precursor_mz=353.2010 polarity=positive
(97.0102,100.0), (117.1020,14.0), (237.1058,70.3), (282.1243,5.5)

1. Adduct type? [M+H]+
2. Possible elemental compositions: C10H28N10S2 (-0.7 ppm), C17H34ClO3P (+0.9 ppm), C17H28N4O2S (+1.2 ppm), C14H26F2N4O4 (+4.3 ppm), C14H27ClF2N6 (-4.7 ppm); 18 CHNOPSFCl formulas within 5 ppm
3. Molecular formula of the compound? C17H28N4O2S
4. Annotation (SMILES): CC(NC(=O)NCC1CCN(Cc2cccs2)CC1)C(=O)N(C)C
5. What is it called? N,N-dimethyl-2-{[({1-[(thiophen-2-yl)methyl]piperidin-4-yl}methyl)carbamoyl]amino}propanamide
6. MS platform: Orbitrap ID-X
7. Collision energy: 30% (normalized)
